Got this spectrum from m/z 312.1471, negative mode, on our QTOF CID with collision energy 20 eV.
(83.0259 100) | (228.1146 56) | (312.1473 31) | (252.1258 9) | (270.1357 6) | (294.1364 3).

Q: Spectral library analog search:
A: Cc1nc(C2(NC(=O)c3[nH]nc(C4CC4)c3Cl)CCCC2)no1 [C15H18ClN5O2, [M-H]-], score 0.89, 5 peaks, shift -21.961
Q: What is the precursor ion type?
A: [M-H]-
Q: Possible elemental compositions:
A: C8H21ClFN9O (+0.7 ppm), C16H19N5O2 (+1.6 ppm), C14H18F3N5 (+9.4 ppm); 27 CHNOPSFCl formulas within 10 ppm
Q: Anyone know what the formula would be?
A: C16H19N5O2
Q: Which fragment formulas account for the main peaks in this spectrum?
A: 270.1357 C14H16N5O-; 252.1258 C14H14N5-; 228.1146 C13H14N3O-; 83.0259 C3H3N2O-
Q: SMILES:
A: Cc1nc(C2(NC(=O)c3cc(C#N)c[nH]3)CCCCCC2)no1
